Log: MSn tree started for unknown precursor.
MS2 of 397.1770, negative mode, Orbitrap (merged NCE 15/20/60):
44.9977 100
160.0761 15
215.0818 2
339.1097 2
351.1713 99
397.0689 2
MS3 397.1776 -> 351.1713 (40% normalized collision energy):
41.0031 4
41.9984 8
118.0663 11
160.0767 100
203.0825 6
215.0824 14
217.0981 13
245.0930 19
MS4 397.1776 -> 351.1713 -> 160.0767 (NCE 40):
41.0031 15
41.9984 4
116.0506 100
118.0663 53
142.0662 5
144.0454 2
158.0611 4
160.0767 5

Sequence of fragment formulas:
C22H25N2O5- -(CH2O2)-> C21H23N2O3- -(C11H13NO2)-> C10H10NO-
1. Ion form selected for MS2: [M+HCOO]-
2. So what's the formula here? C21H24N2O3
3. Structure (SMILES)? CC(=O)N1CCc2cc(C(=O)NCC(O)c3cc(C)cc(C)c3)ccc21
